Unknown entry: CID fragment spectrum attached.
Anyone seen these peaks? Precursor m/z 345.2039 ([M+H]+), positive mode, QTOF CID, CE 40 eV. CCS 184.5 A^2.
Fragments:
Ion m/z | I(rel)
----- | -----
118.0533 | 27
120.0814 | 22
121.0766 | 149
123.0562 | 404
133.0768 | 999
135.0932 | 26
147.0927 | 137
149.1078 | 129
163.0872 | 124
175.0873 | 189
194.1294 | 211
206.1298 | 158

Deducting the [M+H]+ adduct from the precursor gives 345.2039 - 1.0073 = 344.1966 Da.
Formula: C17H24N6O2, +1.6 ppm, RDBE 9 (one of 38 candidates at 10 ppm).
Explaining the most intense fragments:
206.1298 C11H16N3O+, loss of C6H9N3O
194.1294 C10H16N3O+, loss of C7H9N3O
175.0873 C10H11N2O+, loss of C7H14N4O
147.0927 C9H11N2+, loss of C8H14N4O2
133.0768 C8H9N2+, loss of C9H16N4O2
123.0562 C6H7N2O+, loss of C11H18N4O
121.0766 C7H9N2+, loss of C10H16N4O2
Fragment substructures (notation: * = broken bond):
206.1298 *CC1CCC(=O)N(C)C1c1cnn(C)c1
194.1294 *C1CCC(=O)N(C)C1c1cnn(C)c1
123.0562 *C(=O)c1cc(C)n(C)n1
Note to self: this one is Cc1cc(C(=O)NCC2CCC(=O)N(C)C2c2cnn(C)c2)nn1C, C17H24N6O2.
